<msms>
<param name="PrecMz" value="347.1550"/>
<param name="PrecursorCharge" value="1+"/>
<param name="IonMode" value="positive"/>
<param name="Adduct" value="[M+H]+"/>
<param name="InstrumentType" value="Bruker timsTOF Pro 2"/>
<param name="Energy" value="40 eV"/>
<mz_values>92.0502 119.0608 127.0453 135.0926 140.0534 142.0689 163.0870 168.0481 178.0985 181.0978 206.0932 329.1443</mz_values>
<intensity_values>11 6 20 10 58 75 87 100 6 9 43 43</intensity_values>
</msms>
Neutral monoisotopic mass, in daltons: 346.1463. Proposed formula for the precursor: C17H23N4O2S+. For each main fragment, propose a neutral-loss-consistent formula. 329.1443 C17H21N4OS+, 206.0932 C10H12N3O2+, 168.0481 C8H10NOS+, 163.0870 C9H11N2O+, 142.0689 C7H12NS+, 140.0534 C7H10NS+, 135.0926 C8H11N2+, 127.0453 C6H9NS+. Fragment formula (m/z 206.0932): C10H12N3O2+. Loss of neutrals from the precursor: H2O (water) to 329.1443. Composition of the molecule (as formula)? C17H22N4O2S. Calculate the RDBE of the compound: 9. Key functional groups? amide, aniline nitrogen, pyridine, morpholine, thiazole. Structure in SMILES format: C1COCCN1c1ccc(NC(=O)c2sc(C(C)C)nc2C)nc1. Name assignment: 4-methyl-N-[5-(morpholin-4-yl)pyridin-2-yl]-2-(propan-2-yl)-1,3-thiazole-5-carboxamide.
